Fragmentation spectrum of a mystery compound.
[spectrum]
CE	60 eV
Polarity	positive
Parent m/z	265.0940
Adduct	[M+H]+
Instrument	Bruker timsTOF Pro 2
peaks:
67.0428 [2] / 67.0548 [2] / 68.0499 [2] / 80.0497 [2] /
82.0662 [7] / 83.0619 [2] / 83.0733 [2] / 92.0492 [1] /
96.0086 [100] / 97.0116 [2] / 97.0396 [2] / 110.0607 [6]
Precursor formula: C11H13N4O4+. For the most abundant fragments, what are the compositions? 110.0607 C6H8NO+, 96.0086 C4H2NO2+, 82.0662 C5H8N+. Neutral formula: C11H12N4O4. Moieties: amide; piperidine. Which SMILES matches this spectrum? O=C(c1ccon1)N1CCCC(c2n[nH]c(=O)o2)C1.
